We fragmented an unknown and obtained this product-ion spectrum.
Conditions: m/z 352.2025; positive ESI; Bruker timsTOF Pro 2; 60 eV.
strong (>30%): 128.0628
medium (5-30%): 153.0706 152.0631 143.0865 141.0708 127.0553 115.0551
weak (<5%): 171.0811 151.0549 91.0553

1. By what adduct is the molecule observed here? [M+H]+
2. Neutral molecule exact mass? 351.1947
3. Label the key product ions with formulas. 143.0865 C11H11+, 128.0628 C10H8+, 127.0553 C10H7+
4. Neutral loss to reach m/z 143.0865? C10H15N3O2
5. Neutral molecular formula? C21H25N3O2
6. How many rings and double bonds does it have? 11
7. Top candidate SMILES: CC(C)C(NC(=O)C1CC12CCc1ccccc12)c1nc(C2CC2)no1
